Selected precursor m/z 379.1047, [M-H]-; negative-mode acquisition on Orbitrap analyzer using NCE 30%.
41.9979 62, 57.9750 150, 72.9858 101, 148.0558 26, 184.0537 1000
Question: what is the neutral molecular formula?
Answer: C17H18F2N4O2S
Question: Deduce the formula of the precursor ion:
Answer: C17H17F2N4O2S-
Question: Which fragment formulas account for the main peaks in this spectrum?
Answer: 41.9979 CNO-
Question: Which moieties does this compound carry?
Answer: urea, benzene ring, aryl fluoride
Question: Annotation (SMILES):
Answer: c1(F)cccc(F)c1C1CC1NC(=O)Nc1nnc(C2CCOCC2)s1
